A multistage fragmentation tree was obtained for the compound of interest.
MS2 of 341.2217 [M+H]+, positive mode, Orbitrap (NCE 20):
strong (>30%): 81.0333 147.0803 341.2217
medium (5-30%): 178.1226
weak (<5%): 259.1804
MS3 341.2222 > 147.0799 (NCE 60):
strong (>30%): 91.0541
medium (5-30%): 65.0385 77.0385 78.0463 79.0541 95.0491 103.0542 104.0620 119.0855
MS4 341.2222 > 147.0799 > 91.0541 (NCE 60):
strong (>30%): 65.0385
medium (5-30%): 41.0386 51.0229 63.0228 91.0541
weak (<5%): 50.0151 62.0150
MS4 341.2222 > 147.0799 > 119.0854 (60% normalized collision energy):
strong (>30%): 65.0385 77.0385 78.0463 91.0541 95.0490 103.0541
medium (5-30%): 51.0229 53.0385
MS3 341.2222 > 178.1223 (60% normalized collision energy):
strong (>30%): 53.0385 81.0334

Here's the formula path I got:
C21H29N2O2+ -(C11H18N2O)-> C10H11O+ -(C3H4O)-> C7H7+
C21H29N2O2+ -(C11H18N2O)-> C10H11O+ -(CO)-> C9H11+
C21H29N2O2+ -(C10H13NO)-> C11H16NO+
formula: C21H28N2O2
smiles: Cc1cc(C)c(C(=O)NCC2CCN(Cc3ccco3)CC2)c(C)c1
